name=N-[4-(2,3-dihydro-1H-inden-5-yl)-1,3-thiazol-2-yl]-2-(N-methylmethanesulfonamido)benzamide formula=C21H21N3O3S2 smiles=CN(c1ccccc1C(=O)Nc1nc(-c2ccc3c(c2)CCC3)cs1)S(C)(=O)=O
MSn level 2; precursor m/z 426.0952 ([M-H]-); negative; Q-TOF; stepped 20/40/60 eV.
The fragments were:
W (≤ 5 %)	190.0205; 200.0540; 214.0565
M (5–30 %)	174.0676; 215.0645; 426.0972
S (> 30 %)	348.1184
